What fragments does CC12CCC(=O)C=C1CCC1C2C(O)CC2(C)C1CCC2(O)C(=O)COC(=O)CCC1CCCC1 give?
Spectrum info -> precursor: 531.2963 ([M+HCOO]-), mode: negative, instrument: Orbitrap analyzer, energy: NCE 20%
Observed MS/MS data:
44.9978 (6, CHO2-), 141.0916 (100, C8H13O2-), 331.1902 (5, C20H27O4-), 455.2789 (4, C28H39O5-), 485.2897 (8, C29H41O6-), 531.2932 (2)
